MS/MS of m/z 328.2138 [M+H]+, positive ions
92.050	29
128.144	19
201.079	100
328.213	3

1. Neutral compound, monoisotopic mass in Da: 327.2059
2. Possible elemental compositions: C18H25N5O (+1.9 ppm), C13H25F4N5 (+5.9 ppm), C13H31FN3O3P (-6.7 ppm), C14H31ClFN3O2 (-7.2 ppm); 17 CHNOPSFCl formulas within 10 ppm
3. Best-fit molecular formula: C18H25N5O
4. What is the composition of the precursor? C18H26N5O+
5. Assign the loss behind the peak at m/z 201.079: C8H17N
6. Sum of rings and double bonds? 9
7. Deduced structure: CC(C)CC1CCN(C(=O)Nc2ccnn2Cc2ccccn2)C1
8. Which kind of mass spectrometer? Bruker timsTOF Pro 2
9. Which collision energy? 20/40/60 eV combined
10. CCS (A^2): 185.5
